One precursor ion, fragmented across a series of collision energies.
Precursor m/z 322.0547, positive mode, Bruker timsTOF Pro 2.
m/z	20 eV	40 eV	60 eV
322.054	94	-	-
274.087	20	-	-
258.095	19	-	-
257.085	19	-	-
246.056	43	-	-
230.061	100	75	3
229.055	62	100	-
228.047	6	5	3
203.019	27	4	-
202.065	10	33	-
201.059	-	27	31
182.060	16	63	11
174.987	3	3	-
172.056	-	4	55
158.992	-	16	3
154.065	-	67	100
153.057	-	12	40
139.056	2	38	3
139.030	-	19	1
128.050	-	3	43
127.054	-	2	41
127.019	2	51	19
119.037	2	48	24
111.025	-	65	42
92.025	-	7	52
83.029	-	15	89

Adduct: [M+H-H2O]+
Formula: C15H14FNO5S
Name: 2-(3-ethoxy-4-fluorobenzenesulfonamido)benzoic acid
Smiles: CCOc1cc(S(=O)(=O)Nc2ccccc2C(=O)O)ccc1F
